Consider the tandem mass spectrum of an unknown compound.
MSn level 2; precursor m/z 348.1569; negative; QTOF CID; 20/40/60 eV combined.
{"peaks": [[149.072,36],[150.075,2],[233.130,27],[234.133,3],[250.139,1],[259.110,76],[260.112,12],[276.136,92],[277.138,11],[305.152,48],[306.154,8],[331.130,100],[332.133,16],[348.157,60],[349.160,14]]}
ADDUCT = [M-H]-
NEUTRAL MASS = 349.1638
PRECURSOR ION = C17H22N3O5-
FRAGMENTS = 331.130 C17H19N2O5-; 305.152 C16H21N2O4-; 276.136 C14H18N3O3-; 259.110 C14H15N2O3-; 233.130 C13H17N2O2-; 149.072 C8H9N2O-
NEUTRAL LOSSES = H3N (ammonia) to 331.130, CHNO (isocyanic acid) to 305.152
FORMULA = C17H23N3O5
RDBE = 8
GROUPS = carboxylic acid; amide; urea; benzene ring
SMILES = NC(=O)NCc1ccc(C(=O)N(CCC(=O)O)CC2CCCO2)cc1
